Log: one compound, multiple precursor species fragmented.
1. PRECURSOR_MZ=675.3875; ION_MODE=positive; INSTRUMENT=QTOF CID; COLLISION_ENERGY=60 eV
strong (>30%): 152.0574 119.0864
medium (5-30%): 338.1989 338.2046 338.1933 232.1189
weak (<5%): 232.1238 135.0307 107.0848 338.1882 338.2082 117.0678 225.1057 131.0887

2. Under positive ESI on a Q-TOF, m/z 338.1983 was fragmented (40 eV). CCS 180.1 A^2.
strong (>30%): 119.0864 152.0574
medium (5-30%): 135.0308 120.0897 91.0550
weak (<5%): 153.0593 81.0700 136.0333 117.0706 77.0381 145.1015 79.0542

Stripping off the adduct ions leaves 337.1901 from 675.3875 as [2M+H]+; 337.1910 from 338.1983 as [M+H]+.
FORMULA	C19H23N5O
FRAGMENTS	from the [2M+H]+ precursor, 338.1989 C19H24N5O+, 232.1189 C11H14N5O+, 152.0574 C5H6N5O+, 135.0307 C5H3N4O+, 119.0864 C9H11+
SMILES	c12cn[nH]c1nc(NCC1(c3ccc(C)cc3C)CCCC1)[nH]c2=O
